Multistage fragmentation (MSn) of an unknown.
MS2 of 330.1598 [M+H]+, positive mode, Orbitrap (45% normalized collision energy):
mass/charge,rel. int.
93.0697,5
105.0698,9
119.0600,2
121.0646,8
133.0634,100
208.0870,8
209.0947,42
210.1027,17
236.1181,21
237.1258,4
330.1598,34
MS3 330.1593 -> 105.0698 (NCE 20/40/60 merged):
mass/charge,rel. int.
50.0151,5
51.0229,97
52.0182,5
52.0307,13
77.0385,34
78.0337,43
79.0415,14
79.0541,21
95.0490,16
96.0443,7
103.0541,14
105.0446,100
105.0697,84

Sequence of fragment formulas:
C21H20N3O+ -(C13H11N3O)-> C8H9+
Formula	C21H19N3O
Smiles	c1ccc(Nc2nc3ccccc3n2CCOc2ccccc2)cc1
